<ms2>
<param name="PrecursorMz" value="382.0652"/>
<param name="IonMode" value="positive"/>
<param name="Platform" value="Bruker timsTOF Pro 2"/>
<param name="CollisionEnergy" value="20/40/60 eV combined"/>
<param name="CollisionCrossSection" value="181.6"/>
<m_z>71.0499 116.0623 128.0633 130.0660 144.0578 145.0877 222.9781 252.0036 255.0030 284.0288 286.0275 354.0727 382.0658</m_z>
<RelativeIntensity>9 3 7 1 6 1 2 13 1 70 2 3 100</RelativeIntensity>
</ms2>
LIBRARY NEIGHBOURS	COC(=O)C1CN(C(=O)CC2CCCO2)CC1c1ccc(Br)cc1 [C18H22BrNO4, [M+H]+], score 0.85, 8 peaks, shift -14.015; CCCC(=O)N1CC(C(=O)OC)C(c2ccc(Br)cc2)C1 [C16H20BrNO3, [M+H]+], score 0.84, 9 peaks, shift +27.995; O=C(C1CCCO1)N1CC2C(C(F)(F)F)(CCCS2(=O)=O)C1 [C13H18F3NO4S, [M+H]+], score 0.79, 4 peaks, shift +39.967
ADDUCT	[M+H]+
FORMULA	C17H20BrNO4
FRAGMENTS	284.0288 C12H15BrNO2+; 252.0036 C11H11BrNO+; 144.0578 C10H8O+; 128.0633 C10H8+; 71.0499 C4H7O+
SMILES	c1cc(Br)ccc1C1CN(C(=O)C2CCCO2)CC1C(=O)OC
